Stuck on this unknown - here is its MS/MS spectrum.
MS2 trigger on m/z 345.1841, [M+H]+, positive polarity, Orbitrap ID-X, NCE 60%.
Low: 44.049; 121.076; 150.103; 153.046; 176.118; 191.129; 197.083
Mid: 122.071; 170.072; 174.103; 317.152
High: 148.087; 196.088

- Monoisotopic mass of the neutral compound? 344.1761
- Identify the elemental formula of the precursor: C17H22FN6O+
- Determine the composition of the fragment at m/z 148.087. C8H10N3+
- Chemical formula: C17H21FN6O
- RDBE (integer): 10
- Best-matching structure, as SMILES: Cc1nc(N2CCN(c3cc(C4CCC4)ncn3)CC2)[nH]c(=O)c1F
- Identity: 2-[4-(6-cyclobutylpyrimidin-4-yl)piperazin-1-yl]-5-fluoro-6-methyl-3,4-dihydropyrimidin-4-one
